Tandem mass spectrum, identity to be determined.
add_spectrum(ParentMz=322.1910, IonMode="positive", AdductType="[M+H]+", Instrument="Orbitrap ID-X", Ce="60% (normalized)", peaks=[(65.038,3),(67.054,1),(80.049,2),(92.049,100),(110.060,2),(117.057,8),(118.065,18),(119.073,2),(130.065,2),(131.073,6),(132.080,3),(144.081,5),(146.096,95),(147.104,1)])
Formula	C20H23N3O
Groups	amide; primary amine; benzene ring; pyridine
Smiles	NC1c2ccccc2CC1NC(=O)C1(c2cccnc2)CCCC1
